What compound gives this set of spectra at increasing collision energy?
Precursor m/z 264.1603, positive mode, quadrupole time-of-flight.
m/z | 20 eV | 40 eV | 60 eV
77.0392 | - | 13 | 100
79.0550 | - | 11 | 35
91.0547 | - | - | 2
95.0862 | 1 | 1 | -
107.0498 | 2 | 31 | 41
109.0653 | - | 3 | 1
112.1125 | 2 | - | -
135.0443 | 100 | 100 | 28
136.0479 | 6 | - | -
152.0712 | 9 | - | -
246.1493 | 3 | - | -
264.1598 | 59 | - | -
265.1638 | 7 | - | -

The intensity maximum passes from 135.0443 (C8H7O2+) at low energy to 77.0392 (C6H5+) at high energy.
adduct: [M+H]+
fragments: 135.0443 C8H7O2+, 107.0498 C7H7O+, 79.0550 C6H7+, 77.0392 C6H5+
formula: C15H21NO3
smiles: Cc1ccc(C(=O)NCCC2CCCCO2)cc1O
